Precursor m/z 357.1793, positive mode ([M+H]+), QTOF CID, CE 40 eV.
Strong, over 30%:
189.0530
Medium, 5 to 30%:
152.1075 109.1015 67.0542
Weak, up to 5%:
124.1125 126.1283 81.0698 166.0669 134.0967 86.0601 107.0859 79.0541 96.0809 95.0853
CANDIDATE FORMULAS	C13H21FN8O3 (-0.1 ppm), C21H25FN2S (-0.6 ppm), C18H23F3N2O2 (+2.4 ppm); 60 CHNOPSFCl formulas within 10 ppm
FORMULA	C18H23F3N2O2
FRAGMENTS	189.0530 C9H8F3O+, 152.1075 C9H14NO+, 124.1125 C8H14N+, 109.1015 C8H13+, 67.0542 C5H7+
GROUPS	methoxy; urea; benzene ring; piperidine; trifluoromethyl
SMILES	COc1ccc(CNC(=O)N2CCCC3(CCC3)C2)c(C(F)(F)F)c1
